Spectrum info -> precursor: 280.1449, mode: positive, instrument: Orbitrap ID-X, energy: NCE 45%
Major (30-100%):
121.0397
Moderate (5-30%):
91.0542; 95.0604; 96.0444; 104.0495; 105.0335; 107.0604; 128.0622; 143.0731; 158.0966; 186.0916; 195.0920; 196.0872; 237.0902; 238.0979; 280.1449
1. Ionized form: [M+H]+
2. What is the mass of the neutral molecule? 279.1372
3. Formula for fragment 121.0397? C6H5N2O+
4. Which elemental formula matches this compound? C17H17N3O
5. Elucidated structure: CCCc1c(-c2ccccc2)[nH]n(-c2ccccn2)c1=O
